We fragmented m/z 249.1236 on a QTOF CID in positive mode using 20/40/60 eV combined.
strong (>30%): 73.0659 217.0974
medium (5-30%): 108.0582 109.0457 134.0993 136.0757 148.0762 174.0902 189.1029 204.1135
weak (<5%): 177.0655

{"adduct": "[M+H]+", "formula": "C13H16N2O3", "neutral_losses": "CH4O (methanol) to 217.0974", "groups": "methoxy; benzene ring", "smiles": "COc1cccc(-c2noc(C(C)(C)OC)n2)c1"}
